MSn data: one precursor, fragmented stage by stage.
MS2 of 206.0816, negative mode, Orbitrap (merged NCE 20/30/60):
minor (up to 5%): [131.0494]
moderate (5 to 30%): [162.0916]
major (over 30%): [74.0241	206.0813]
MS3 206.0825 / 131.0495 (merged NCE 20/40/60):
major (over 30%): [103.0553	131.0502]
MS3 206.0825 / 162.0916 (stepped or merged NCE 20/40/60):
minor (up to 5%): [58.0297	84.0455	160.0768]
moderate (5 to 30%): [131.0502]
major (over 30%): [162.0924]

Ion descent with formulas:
C11H12NO3-, minus C2H5NO2 gives C9H7O-
C11H12NO3-, minus CO2 gives C10H12NO-
Question: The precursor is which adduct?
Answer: [M-H]-
Question: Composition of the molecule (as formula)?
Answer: C11H13NO3
Question: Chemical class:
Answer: Carboxylic acids and derivatives
Question: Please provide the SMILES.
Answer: O=C(O)CNC(=O)CCc1ccccc1
Question: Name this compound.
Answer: Phenylpropionylglycine
